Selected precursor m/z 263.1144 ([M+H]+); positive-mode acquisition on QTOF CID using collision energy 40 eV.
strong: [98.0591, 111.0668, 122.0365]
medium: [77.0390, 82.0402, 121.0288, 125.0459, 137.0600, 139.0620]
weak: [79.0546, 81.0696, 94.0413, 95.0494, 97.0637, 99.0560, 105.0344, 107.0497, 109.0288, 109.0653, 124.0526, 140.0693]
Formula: C12H14N4O3. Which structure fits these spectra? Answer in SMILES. C(Oc1ccccc1OC)C(=O)Nc1n[nH]c(C)n1.
